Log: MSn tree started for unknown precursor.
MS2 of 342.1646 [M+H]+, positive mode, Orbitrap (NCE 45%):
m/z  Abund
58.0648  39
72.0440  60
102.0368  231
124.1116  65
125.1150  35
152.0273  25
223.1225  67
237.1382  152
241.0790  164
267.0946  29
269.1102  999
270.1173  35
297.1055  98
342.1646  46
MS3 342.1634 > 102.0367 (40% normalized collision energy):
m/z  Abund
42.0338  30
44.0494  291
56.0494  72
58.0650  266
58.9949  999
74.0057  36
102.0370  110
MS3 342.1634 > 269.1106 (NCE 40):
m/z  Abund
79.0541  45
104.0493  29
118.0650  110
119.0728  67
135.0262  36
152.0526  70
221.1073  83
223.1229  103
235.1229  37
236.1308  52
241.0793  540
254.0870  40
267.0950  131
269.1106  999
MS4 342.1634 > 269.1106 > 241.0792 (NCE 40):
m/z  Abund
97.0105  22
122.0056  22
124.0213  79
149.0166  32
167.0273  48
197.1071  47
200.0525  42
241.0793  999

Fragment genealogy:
C19H24N3OS+ -(C15H16N2O)-> C4H8NS+
C19H24N3OS+ -(C3H7NO)-> C16H17N2S+ -(C2H4)-> C14H13N2S+
Give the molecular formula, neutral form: C19H23N3OS. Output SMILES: Cc1cccc(-c2nc3c(c(SCC(=O)N(C)C)n2)CCCC3)c1.
